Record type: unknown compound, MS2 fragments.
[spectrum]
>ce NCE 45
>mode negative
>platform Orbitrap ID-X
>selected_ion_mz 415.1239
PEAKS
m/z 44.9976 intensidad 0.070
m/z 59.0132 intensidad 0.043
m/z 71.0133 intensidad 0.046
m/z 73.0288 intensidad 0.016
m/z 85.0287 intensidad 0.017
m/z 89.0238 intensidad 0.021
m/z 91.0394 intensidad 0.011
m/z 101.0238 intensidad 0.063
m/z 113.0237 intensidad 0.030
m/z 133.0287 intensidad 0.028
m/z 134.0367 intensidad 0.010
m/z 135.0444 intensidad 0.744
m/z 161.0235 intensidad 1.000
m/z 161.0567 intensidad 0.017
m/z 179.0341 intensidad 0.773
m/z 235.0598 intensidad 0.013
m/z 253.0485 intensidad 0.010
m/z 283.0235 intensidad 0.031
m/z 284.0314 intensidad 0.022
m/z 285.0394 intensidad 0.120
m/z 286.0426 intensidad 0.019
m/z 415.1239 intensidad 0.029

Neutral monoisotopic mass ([M-H]-): 415.1239 + 1.0073 = 416.1312 Da
Mass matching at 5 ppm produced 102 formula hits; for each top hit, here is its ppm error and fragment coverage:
C12H17FN10O6 -1.2 ppm, 96%
C15H16N10O5 +1.6 ppm, 94%
C18H24O11 -1.6 ppm, 93%
Coverage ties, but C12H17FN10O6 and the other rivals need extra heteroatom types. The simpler C18H24O11 is right (-1.6 ppm; RDBE 7).
How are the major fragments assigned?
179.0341 C9H7O4-, loss of C9H16O7; caffeate
161.0235 C9H5O3-, loss of C9H18O8
135.0444 C8H7O2-, loss of C10H16O9
101.0238 C4H5O3-, loss of C14H18O8
71.0133 C3H3O2-, loss of C15H20O9
59.0132 C2H3O2-, loss of C16H20O9; acetate or sugar cross-ring ion
44.9976 CHO2-, loss of C17H22O9
Bond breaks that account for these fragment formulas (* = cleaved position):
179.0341 *OC(=O)C=Cc1ccc(O)c(O)c1
161.0235 *C(=O)C=Cc1ccc(O)c(O)c1
135.0444 *C=Cc1ccc(O)c(O)c1
101.0238 *CC(O)COC(*)=O
What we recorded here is Regaloside C, with formula C18H24O11 and SMILES O=C(C=Cc1ccc(O)c(O)c1)OCC(O)COC1OC(CO)C(O)C(O)C1O.
Which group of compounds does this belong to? Glycerolipids
